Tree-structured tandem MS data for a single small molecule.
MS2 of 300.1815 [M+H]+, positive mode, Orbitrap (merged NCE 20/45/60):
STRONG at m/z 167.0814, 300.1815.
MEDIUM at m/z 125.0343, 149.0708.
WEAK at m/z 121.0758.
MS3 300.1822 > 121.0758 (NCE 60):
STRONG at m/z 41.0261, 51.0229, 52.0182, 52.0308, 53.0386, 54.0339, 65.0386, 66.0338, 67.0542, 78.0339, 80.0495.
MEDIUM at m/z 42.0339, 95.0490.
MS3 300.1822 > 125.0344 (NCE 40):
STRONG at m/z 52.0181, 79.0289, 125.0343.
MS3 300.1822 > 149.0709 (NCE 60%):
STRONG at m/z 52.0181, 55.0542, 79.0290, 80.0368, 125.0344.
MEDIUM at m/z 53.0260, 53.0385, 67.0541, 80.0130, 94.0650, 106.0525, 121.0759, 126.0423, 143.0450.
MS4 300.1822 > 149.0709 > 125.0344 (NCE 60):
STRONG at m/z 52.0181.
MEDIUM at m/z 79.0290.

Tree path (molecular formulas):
C16H22N5O+ -(C9H13N3O)-> C7H9N2+
C16H22N5O+ -(C8H13N3)-> C8H9N2O+
formula	C16H21N5O
smiles	O=C(c1cn2c(n1)CCCC2)N1CCC(c2ccn[nH]2)CC1
